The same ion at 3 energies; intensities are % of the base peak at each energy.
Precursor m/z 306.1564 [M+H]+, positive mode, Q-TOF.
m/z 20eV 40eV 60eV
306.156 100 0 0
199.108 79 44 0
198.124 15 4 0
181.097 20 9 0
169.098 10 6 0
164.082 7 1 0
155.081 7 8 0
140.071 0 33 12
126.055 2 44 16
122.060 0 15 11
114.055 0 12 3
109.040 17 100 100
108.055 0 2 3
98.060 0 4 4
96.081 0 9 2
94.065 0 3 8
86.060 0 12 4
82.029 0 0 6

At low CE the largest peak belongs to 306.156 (C14H20N5O3+); by high CE, 109.040 (C5H5N2O+) is largest.
Q: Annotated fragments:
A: 198.124 C9H16N3O2+; 181.097 C9H13N2O2+; 140.071 C7H10NO2+; 126.055 C6H8NO2+; 122.060 C7H8NO+; 114.055 C5H8NO2+; 109.040 C5H5N2O+; 86.060 C4H8NO+
Q: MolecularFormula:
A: C14H19N5O3
Q: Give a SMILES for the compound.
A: CNC(=O)C1CC(=O)N(C2CN(C(=O)c3cn[nH]c3C)C2)C1
